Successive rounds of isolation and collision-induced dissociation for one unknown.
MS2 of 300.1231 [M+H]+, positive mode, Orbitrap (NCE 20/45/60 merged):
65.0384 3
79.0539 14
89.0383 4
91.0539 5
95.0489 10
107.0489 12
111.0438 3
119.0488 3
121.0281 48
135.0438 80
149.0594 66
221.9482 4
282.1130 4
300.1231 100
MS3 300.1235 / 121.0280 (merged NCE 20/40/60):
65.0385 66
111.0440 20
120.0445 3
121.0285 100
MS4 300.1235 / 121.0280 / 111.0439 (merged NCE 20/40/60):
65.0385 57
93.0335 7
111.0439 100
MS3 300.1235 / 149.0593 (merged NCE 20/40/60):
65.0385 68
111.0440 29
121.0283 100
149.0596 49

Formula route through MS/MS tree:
C17H18NO4+, minus C10H13NO2 gives C7H5O2+
C17H18NO4+, minus C8H9NO2 gives C9H9O2+
{"formula": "C17H17NO4", "smiles": "CCOc1ccc(C(=O)NCc2cccc(C(=O)O)c2)cc1"}
